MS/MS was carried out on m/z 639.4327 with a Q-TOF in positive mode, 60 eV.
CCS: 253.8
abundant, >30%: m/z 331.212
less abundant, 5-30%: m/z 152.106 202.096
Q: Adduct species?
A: [2M+Na]+
Q: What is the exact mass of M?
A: 308.2212
Q: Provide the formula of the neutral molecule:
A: C16H28N4O2
Q: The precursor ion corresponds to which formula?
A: C32H56N8NaO4+
Q: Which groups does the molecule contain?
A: alcohol; urea; pyrazole
Q: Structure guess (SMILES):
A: n1c(NC(=O)N2CCCC(C)(O)CC2)ccn1CCC(C)C
